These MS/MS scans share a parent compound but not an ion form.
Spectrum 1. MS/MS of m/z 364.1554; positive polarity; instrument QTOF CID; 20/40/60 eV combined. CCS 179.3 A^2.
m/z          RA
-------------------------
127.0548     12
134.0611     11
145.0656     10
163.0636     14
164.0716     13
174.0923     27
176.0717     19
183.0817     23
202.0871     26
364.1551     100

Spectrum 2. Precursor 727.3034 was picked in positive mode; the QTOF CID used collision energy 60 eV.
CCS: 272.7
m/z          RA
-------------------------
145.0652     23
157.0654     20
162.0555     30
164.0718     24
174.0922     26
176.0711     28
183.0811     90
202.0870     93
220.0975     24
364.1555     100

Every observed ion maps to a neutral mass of 363.1481 from 364.1554 as [M+H]+; 363.1481 from 727.3034 as [2M+H]+.
Q: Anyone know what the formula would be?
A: C22H21NO4
Q: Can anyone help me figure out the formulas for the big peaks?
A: from the [2M+H]+ precursor, 364.1555 C22H22NO4+; 202.0870 C12H12NO2+; 183.0811 C13H11O+; 176.0711 C10H10NO2+; 162.0555 C9H8NO2+
Q: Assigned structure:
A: O=C1CCc2cc(OCC(O)COc3ccc4ccccc4c3)ccc2N1
